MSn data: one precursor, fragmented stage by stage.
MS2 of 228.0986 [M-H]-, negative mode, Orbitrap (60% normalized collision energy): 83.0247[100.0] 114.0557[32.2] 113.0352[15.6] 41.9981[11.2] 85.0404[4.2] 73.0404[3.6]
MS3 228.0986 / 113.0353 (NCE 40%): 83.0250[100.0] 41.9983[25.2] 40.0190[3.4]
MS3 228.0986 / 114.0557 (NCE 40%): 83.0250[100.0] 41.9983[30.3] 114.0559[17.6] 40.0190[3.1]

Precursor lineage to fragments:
C9H14N3O4-, minus C5H9NO2 gives C4H5N2O2-
C9H14N3O4-, minus C4H6N2O2 gives C5H8NO2-
FORMULA	C9H15N3O4
SMILES	NCC(=O)NCC(=O)N1CCCC1C(=O)O
NAME	H-Gly-Gly-Pro-OH
